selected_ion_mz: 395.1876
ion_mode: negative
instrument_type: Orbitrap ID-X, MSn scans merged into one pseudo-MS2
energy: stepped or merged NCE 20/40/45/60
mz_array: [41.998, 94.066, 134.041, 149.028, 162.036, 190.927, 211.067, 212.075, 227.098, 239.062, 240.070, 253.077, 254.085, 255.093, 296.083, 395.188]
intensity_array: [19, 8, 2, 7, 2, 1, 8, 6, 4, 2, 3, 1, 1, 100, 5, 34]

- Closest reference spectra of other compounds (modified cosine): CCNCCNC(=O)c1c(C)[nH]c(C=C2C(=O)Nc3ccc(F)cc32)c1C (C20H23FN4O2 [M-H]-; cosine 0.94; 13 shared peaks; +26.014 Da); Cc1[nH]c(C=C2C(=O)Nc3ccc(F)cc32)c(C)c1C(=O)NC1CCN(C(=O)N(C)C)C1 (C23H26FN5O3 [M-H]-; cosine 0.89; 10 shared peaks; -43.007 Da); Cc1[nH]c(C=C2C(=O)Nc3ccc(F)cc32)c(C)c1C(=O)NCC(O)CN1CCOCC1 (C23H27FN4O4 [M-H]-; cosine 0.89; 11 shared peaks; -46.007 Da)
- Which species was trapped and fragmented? [M-H]-
- Molecular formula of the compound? C22H25FN4O2
- Diagnostic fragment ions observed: 41.998 = cyanate
- Note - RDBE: 12
- Structural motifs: amide, lactam, tertiary amine, benzene ring, pyrrolidine, aryl fluoride
- Propose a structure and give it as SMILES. Cc1[nH]c(C=C2C(=O)Nc3ccc(F)cc32)c(C)c1C(=O)NCCN1CCCC1
- Proper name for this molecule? Toceranib
